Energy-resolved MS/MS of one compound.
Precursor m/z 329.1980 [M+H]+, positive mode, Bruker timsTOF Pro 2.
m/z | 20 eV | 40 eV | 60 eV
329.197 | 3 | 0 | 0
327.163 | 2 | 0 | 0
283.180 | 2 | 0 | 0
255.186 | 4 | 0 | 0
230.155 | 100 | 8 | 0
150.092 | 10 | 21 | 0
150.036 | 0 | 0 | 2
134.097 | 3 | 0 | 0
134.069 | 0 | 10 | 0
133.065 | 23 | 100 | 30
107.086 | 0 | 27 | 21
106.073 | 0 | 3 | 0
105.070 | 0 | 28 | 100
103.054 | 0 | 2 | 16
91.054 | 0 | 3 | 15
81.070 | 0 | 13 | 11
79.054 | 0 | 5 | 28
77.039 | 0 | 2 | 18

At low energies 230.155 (C15H20NO+) dominates the spectrum; 105.070 (C8H9+) does so at high energies.
{"fragments": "230.155 C15H20NO+; 150.092 C9H12NO+; 133.065 C9H9O+; 107.086 C8H11+; 105.070 C8H9+; 103.054 C8H7+; 91.054 C7H7+; 81.070 C6H9+", "formula": "C18H24N4O2", "smiles": "c1cc(C)c(C(=O)NC2CCCCC2n2cc(CO)nn2)cc1C", "name": "N-[(1S,2R)-2-[4-(hydroxymethyl)-1H-1,2,3-triazol-1-yl]cyclohexyl]-2,5-dimethylbenzamide"}
